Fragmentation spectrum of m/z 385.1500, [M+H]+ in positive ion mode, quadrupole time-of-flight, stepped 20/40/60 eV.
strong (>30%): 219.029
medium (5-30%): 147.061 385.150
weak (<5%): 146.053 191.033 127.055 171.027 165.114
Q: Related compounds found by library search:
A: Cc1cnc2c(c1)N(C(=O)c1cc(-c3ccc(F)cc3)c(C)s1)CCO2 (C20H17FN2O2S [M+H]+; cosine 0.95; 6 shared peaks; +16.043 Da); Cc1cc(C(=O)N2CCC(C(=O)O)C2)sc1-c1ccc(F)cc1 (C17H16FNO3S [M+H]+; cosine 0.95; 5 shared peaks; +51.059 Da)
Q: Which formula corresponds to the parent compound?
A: C20H21FN4OS
Q: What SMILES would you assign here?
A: c1(C(=O)N2CCN(c3cnn(C)c3)CC2)cc(-c2ccc(F)cc2)c(C)s1
